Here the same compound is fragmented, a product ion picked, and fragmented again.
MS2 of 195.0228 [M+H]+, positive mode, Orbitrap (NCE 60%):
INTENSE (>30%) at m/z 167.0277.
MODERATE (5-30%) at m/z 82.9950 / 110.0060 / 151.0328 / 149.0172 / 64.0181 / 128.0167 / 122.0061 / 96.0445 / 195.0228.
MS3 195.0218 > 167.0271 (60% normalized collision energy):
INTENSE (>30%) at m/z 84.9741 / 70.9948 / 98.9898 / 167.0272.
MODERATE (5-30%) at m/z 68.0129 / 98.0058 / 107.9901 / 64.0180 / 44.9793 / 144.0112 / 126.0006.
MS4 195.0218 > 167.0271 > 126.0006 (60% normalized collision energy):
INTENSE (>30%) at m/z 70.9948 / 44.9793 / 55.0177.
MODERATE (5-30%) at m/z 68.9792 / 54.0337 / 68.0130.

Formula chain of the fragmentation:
C8H7N2O2S+ -(CO)-> C7H7N2OS+ -(C2H3N)-> C5H4NOS+
What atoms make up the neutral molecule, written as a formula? C8H6N2O2S
Structure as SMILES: Cc1nsc2ncc(C(=O)O)cc12
